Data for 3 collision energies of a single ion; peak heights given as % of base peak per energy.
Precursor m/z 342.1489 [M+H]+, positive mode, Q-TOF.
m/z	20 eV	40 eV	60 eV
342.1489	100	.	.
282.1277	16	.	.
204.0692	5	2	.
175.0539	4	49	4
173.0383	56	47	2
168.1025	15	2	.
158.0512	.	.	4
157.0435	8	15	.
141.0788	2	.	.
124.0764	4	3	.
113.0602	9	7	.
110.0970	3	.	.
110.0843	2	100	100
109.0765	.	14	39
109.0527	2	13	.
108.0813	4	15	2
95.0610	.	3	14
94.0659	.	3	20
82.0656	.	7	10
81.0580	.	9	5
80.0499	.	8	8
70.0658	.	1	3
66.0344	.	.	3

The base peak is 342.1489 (C15H24N3O4S+) when the collision energy is low and 110.0843 (C6H10N2+) when it is high.
Q: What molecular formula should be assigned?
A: C15H23N3O4S
Q: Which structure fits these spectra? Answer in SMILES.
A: COC(=O)C1(N(C2CC2)S(=O)(=O)c2c(C)nn(C)c2C)CCC1
Q: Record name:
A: methyl 1-(N-cyclopropyl-1,3,5-trimethyl-1H-pyrazole-4-sulfonamido)cyclobutane-1-carboxylate
